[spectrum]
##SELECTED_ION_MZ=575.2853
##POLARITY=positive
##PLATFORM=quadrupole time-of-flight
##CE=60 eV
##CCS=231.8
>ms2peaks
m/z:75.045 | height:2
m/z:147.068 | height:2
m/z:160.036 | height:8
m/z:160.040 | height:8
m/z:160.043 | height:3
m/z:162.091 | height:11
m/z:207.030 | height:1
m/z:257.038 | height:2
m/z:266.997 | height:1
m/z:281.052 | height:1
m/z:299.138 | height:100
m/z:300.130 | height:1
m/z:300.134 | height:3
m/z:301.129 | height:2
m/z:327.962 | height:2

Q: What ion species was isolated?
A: [2M+Na]+
Q: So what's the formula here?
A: C15H20N2O3
Q: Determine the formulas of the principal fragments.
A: 299.138 C15H20N2NaO3+, 162.091 C10H12NO+, 160.036 C7H7NNaO2+
Q: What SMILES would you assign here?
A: c1(C)cccc(C(=O)N2CCCCC2CCC(=O)O)n1
